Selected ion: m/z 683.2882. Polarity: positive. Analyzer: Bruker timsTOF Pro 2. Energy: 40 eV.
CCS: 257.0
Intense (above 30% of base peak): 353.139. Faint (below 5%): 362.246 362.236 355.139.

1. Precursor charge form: [2M+Na]+
2. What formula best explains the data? C17H19FN4O2
3. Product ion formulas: 353.139 C17H19FN4NaO2+
